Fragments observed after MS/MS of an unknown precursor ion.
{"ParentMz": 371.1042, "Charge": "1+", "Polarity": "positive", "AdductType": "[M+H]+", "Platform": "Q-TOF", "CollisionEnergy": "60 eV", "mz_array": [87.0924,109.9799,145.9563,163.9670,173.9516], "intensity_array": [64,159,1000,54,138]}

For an [M+H]+ ion, the uncharged species has mass 371.1042 - 1.0073 = 370.0969 Da.
Elemental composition C16H20Cl2N4O2 (+1.6 ppm, RDBE 8), picked from 147 formulas within 10 ppm.
How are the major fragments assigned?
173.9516 C6H2Cl2NO+, loss of C10H19N3O
145.9563 C5H2Cl2N+, loss of C11H19N3O2
109.9799 C5HClN+, loss of C11H20ClN3O2
87.0924 C4H11N2+, loss of C12H10Cl2N2O2
Fragment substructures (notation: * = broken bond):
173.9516 *C(=O)c1ncc(Cl)cc1Cl
145.9563 *c1ncc(Cl)cc1Cl
87.0924 *N1CCNCC1
Pretty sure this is O=C(c1ncc(Cl)cc1Cl)N1CCCC(C(=O)N2CCNCC2)C1 - formula checks out as C16H20Cl2N4O2.
